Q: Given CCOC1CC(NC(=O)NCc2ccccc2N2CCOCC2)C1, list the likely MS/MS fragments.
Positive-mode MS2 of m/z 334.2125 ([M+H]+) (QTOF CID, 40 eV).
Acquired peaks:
strong (>30%): 176.108 [C11H14NO+]
medium (5-30%): 118.066 [C8H8N+] 120.081 [C8H10N+] 146.097 [C10H12N+] 148.113 [C10H14N+] 164.108 [C10H14NO+]
weak (<5%): 117.058 [C8H7N+] 131.074 [C9H9N+] 132.081 [C9H10N+] 133.090 [C9H11N+] 134.097 [C9H12N+] 219.114 [C12H15N2O2+]
Collision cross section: 184.1
